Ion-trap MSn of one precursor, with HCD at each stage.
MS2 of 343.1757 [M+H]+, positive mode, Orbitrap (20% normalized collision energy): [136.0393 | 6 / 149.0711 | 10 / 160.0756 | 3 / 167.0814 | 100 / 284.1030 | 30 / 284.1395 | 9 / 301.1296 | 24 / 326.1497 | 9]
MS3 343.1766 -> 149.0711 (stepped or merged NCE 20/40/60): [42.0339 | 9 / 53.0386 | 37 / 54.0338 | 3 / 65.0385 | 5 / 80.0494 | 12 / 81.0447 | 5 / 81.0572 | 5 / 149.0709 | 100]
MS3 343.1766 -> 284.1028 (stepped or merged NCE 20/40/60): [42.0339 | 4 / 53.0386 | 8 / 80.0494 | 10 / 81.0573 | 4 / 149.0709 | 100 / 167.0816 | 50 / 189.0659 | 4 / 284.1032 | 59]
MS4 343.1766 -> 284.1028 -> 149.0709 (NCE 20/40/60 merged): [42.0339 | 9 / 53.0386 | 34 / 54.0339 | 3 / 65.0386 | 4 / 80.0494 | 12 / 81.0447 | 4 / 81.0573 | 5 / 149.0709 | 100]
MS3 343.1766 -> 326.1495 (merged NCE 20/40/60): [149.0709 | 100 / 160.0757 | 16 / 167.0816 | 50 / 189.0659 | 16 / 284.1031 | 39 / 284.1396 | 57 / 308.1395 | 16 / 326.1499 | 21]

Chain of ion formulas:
C18H23N4O3+ -(C10H14N2O2)-> C8H9N2O+
C18H23N4O3+ -(C3H9N)-> C15H14N3O3+ -(C7H5NO2)-> C8H9N2O+
C18H23N4O3+ -(H3N)-> C18H20N3O3+
1. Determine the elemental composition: C18H22N4O3
2. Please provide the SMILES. CC(C)Oc1ccc(NC(=O)c2cc(C3CC3)n(C)n2)cc1C(N)=O
